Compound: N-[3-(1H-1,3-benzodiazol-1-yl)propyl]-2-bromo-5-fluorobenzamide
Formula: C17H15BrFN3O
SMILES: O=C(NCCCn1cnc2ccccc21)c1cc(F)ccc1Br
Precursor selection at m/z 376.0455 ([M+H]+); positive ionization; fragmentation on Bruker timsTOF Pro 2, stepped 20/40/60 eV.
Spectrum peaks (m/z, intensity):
# dominant [>30%]
200.9352 [C7H3BrFO+] 257.9928 [C10H10BrFNO+]
# intermediate [5-30%]
172.9404 [C6H3BrF+] 376.0460 [C17H16BrFN3O+]
